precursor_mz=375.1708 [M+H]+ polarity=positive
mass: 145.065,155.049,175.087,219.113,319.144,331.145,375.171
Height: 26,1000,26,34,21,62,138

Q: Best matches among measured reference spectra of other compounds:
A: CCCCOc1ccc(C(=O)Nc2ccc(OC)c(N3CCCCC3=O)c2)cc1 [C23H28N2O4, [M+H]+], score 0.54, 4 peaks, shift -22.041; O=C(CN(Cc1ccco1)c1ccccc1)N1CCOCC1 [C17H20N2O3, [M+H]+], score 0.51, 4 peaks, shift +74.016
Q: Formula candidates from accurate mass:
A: C12H27FN4O6S (0.0 ppm), C23H22N2O3 (+1.3 ppm), C17H28Cl2N4O (-1.3 ppm); 46 CHNOPSFCl formulas within 5 ppm
Q: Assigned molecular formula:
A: C23H22N2O3
Q: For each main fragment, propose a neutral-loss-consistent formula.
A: 331.145 C21H19N2O2+, 219.113 C12H15N2O2+, 155.049 C11H7O+
Q: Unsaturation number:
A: 14
Q: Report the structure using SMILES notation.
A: COc1cc(NC(=O)c2cccc3ccccc23)ccc1N1CCCCC1=O
Q: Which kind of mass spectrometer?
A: Orbitrap ID-X
Q: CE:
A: NCE 45%
